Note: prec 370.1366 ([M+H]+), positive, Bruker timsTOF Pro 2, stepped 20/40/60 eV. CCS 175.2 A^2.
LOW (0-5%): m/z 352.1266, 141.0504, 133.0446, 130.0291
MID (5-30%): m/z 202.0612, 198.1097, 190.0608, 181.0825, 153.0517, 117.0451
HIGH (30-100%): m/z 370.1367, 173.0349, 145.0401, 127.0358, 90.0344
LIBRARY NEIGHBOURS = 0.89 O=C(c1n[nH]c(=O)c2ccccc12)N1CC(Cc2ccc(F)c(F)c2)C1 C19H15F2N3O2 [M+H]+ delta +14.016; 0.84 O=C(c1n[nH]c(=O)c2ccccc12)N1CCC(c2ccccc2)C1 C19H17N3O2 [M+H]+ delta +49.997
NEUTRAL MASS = 369.1289
CANDIDATE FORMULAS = C20H17F2N3O2 (+1.2 ppm), C15H15N9O3 (-1.3 ppm), C15H20F5N3S (-1.3 ppm), C13H22F2N3O5P (+7.6 ppm); 97 CHNOPSFCl formulas within 10 ppm
FORMULA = C20H17F2N3O2
SMILES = O=C(c1n[nH]c(=O)c2ccccc12)N1CCCC1Cc1cc(F)ccc1F
